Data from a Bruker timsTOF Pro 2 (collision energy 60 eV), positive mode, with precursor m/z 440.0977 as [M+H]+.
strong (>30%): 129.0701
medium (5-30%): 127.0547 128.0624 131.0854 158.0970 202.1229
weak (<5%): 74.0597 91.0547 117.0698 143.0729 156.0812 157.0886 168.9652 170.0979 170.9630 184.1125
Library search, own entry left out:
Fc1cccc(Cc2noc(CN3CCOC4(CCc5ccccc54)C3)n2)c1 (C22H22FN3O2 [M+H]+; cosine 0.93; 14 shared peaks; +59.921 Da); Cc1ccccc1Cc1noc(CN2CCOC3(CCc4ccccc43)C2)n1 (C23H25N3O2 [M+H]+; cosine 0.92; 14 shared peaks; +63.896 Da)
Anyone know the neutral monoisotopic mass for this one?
439.0895
Which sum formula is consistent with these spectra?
C22H22BrN3O2
Output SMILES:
Brc1cccc(Cc2noc(CN3CCOC4(CCc5ccccc54)C3)n2)c1
